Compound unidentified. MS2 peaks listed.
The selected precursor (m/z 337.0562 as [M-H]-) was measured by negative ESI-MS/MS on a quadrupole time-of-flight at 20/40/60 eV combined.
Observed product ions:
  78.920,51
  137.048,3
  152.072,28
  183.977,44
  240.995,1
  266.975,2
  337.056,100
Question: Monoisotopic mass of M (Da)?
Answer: 338.0630
Question: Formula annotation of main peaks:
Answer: 183.977 C7H7BrN-, 152.072 C8H10NO2-, 78.920 Br-
Question: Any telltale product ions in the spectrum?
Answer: 78.920 = bromide
Question: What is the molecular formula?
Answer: C15H19BrN2O2
Question: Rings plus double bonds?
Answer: 7
Question: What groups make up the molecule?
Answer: amide, benzene ring, aryl bromide
Question: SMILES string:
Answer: C=CC(C)(C)C(=O)NCC(=O)Nc1ccc(Br)cc1C
